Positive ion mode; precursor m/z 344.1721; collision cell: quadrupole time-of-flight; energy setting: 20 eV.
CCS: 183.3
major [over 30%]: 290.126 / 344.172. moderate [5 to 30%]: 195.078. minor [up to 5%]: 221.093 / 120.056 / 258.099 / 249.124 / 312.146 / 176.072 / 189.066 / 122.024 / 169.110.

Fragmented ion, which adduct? [M+H]+. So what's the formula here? C17H21N5O3. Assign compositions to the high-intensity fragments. 290.126 C13H16N5O3+; 258.099 C12H12N5O2+; 221.093 C11H13N2O3+; 195.078 C9H11N2O3+; 120.056 C6H6N3+. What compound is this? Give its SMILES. COC1CC(c2ncn[nH]2)N(C(=O)c2ccnc(OC3CCC3)c2)C1.
